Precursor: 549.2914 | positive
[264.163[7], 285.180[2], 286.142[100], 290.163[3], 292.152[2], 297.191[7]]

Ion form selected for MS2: [2M+Na]+
Chemical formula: C15H21NO3
Main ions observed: 286.142 C15H21NNaO3+
Instrument: Bruker timsTOF Pro 2
CE: 20 eV
CCS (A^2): 232.4
